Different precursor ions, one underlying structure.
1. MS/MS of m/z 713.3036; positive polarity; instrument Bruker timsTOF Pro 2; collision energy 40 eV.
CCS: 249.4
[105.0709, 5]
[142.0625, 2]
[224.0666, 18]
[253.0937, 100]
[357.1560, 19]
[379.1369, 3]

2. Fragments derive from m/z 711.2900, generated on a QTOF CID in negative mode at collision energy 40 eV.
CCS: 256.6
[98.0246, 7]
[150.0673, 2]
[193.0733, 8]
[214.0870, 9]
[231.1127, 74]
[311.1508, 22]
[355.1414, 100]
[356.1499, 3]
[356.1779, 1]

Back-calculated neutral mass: 356.1482 from 713.3036 as [2M+H]+; 356.1486 from 711.2900 as [2M-H]-.
FORMULA	C18H20N4O4
FRAGMENTS	from the [2M-H]- precursor, 355.1414 C18H19N4O4-; 311.1508 C17H19N4O2-; 231.1127 C13H15N2O2-; 214.0870 C13H12NO2-; 193.0733 C8H9N4O2-
SMILES	CC(c1ccccc1)N1CC(C(=O)Nc2ccn(CC(=O)O)n2)CC1=O
